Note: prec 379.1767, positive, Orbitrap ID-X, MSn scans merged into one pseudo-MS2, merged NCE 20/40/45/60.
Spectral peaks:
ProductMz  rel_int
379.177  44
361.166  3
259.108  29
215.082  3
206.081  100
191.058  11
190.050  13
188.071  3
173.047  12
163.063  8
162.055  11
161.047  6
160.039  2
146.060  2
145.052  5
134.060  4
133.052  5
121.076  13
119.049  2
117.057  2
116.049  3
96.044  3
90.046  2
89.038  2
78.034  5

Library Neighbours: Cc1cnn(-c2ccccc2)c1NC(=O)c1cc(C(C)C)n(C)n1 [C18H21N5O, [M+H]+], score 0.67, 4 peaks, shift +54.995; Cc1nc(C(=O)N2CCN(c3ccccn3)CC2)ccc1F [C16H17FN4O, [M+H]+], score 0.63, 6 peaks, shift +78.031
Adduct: [M+H]+
Candidate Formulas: C14H27F4N2O3P (-0.3 ppm), C21H22N4O3 (+0.6 ppm), C17H31Cl2F3O (-2.6 ppm), C16H23ClN8O (+2.9 ppm), C16H22F4N4O2 (+4.1 ppm); 45 CHNOPSFCl formulas within 5 ppm
Formula: C21H22N4O3
Fragments: 259.108 C14H15N2O3+, 173.047 C10H7NO2+, 121.076 C7H9N2+
Smiles: COc1ccc2nc(C(=O)N3CCN(c4ccccn4)CC3)cc(OC)c2c1
